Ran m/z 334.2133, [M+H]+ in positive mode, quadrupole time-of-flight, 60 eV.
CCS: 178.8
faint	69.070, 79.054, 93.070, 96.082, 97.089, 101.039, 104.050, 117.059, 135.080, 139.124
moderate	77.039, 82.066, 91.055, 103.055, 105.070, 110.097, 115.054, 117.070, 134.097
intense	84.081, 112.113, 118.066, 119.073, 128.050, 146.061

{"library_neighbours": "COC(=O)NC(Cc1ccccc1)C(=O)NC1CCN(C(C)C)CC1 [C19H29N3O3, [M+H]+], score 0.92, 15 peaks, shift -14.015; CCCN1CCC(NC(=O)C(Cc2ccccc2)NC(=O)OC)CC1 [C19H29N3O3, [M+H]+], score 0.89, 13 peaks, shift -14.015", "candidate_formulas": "C11H27N9OS (+0.3 ppm), C18H27N3O3 (+2.3 ppm), C16H24FN7 (-5.1 ppm), C23H27NO (-9.7 ppm); 18 CHNOPSFCl formulas within 10 ppm", "formula": "C18H27N3O3", "smiles": "CCN1CCC(NC(=O)C(Cc2ccccc2)NC(=O)OC)CC1"}
